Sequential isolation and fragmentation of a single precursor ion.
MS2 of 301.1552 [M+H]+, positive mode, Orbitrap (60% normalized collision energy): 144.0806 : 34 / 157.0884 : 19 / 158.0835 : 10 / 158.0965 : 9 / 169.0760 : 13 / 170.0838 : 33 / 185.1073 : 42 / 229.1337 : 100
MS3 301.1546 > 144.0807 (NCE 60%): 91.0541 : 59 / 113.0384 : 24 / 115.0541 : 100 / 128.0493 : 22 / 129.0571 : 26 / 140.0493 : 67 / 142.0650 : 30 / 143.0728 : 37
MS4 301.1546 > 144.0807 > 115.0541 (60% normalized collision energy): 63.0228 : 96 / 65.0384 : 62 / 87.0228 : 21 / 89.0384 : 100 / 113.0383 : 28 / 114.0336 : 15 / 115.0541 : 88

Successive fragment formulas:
C17H21N2O3+ -(C7H11NO3)-> C10H10N+ -(CH3N)-> C9H7+
FORMULA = C17H20N2O3
SMILES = CCOC(=O)c1cnc2ccc(C)cc2c1N1CCOCC1
NAME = ethyl 6-methyl-4-(4-morpholinyl)-3-quinolinecarboxylate
